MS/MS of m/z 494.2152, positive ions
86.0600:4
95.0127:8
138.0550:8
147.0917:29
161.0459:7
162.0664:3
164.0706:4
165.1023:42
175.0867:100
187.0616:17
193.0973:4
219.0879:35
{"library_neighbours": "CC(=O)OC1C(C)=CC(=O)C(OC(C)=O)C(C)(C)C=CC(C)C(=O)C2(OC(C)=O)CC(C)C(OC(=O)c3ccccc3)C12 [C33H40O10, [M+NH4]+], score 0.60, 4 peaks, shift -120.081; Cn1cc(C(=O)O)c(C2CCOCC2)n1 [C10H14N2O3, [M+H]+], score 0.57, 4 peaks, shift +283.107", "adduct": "[M+H]+", "candidate_formulas": "C24H27N7O5 (+1.1 ppm), C17H37Cl2N5O7 (+1.9 ppm), C20H31F3N5O4P (+2.7 ppm), C20H39F3NO3PS2 (+3.7 ppm); 113 CHNOPSFCl formulas within 5 ppm", "formula": "C24H27N7O5", "fragments": "219.0879 C10H11N4O2+, 175.0867 C10H11N2O+, 165.1023 C9H13N2O+", "rdbe": "15", "smiles": "COCCNc1cc(NC(=O)N2CCCc3cc(CN4CCOCC4=O)c(C=O)nc32)ncc1C#N", "name": "FGFR4-IN-1", "instrument": "Orbitrap ID-X", "collision_energy": "NCE 60"}
